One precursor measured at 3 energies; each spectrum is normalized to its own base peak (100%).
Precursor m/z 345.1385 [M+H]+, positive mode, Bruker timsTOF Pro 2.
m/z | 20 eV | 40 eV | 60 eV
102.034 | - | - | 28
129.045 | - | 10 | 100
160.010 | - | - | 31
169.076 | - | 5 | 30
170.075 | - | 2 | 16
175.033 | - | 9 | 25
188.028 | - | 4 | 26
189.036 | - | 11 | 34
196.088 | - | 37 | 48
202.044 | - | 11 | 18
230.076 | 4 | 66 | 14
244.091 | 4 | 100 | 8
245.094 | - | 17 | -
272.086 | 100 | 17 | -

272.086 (C14H14N3OS+) rules the low-energy spectrum, and 129.045 (C8H5N2+) rules the high-energy one.
Determine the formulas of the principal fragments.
272.086 C14H14N3OS+; 244.091 C13H14N3S+; 230.076 C12H12N3S+; 202.044 C10H8N3S+; 196.088 C12H10N3+; 188.028 C9H6N3S+; 175.033 C9H7N2S+; 169.076 C11H9N2+
Molecular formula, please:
C17H20N4O2S
Structure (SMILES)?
O=C(CSc1nc2ccccc2nc1N1CCCC1)N1CCCO1
